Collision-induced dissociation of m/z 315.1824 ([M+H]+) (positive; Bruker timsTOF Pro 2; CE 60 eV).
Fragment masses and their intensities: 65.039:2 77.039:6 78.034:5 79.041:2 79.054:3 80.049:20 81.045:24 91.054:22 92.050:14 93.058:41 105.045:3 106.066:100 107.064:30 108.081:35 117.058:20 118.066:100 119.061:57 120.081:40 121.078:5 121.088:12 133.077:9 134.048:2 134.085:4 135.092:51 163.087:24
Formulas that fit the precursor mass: C17H22N4O2 (+2.7 ppm), C13H27FO7 (+3.3 ppm), C12H20F2N8 (-8.8 ppm); 27 CHNOPSFCl formulas within 10 ppm. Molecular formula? C17H22N4O2. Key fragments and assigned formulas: 163.087 C9H11N2O+; 135.092 C8H11N2+; 120.081 C8H10N+; 119.061 C7H7N2+; 118.066 C8H8N+; 108.081 C7H10N+; 106.066 C7H8N+; 93.058 C6H7N+. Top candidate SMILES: c1n[nH]cc1C1OCCCC1C(=O)NCc1ccncc1CC.
